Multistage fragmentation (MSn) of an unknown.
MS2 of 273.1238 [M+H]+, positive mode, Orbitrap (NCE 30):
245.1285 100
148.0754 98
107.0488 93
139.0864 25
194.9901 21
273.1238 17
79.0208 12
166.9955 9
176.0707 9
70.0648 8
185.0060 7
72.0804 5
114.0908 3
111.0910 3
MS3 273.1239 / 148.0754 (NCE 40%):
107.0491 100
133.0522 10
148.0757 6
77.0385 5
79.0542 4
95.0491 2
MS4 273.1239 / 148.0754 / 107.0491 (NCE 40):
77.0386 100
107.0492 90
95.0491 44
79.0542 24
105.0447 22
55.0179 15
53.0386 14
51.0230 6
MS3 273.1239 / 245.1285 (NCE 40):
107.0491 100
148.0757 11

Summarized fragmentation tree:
C15H17N2O3+, minus C6H7NO2 gives C9H10NO+, minus C2H3N gives C7H7O+
C15H17N2O3+, minus CO gives C14H17N2O2+
1. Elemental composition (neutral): C15H16N2O3
2. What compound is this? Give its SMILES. CN1C(=O)C2CCCN2C(=O)C1=Cc1ccc(O)cc1
3. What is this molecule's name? (3Z,8aS)-3-[(4-hydroxyphenyl)methylidene]-2-methyl-6,7,8,8a-tetrahydropyrrolo[1,2-a]pyrazine-1,4-dione
